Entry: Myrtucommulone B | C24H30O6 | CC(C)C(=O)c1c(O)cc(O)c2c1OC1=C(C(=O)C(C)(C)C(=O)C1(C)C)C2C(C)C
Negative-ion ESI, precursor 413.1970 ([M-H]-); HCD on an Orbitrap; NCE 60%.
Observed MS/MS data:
**high (over 30%)** 355.116
**mid (5 to 30%)** 337.106
**low (up to 5%)** 147.045	285.075	297.038	311.054	340.093
